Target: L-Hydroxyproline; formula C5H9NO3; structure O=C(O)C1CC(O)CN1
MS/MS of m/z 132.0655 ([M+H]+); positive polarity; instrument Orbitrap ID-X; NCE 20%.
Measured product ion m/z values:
s [> 30 %]: 86.0597 [C4H8NO+]. m [5–30 %]: 68.0492 [C4H6N+]; 132.0652 [C5H10NO3+].
